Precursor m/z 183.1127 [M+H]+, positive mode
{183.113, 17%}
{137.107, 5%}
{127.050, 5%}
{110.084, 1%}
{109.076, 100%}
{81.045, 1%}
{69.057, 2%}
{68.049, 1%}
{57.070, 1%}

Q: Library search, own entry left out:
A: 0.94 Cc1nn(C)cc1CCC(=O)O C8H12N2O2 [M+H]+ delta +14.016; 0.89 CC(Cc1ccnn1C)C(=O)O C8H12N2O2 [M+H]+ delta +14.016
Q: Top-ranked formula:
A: C9H14N2O2
Q: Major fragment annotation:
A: 137.107 C8H13N2+; 109.076 C6H9N2+
Q: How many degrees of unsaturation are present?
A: 4
Q: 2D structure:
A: Cc1n[nH]c(C)c1CC(C)C(=O)O
Q: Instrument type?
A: Orbitrap ID-X
Q: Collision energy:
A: 30% (normalized)
